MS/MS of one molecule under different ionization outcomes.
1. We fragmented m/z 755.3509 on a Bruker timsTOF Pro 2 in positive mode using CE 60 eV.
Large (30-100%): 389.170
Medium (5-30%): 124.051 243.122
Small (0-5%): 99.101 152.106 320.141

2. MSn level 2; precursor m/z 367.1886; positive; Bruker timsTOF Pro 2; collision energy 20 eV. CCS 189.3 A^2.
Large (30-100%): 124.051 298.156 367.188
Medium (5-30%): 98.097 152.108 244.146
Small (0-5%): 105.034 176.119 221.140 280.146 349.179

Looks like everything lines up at 366.1808 from 755.3509 as [2M+Na]+; 366.1813 from 367.1886 as [M+H]+ neutral.
- Molecular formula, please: C19H22N6O2
- Product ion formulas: from the [M+H]+ precursor, 298.156 C17H20N3O2+, 244.146 C14H18N3O+, 152.108 C9H14NO+, 124.051 C5H6N3O+, 98.097 C6H12N+
- Output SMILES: O=C(CCn1cncn1)N1CCCCCC1c1noc(-c2ccccc2)n1
- Name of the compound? 1-[2-(5-phenyl-1,2,4-oxadiazol-3-yl)azepan-1-yl]-3-(1H-1,2,4-triazol-1-yl)propan-1-one
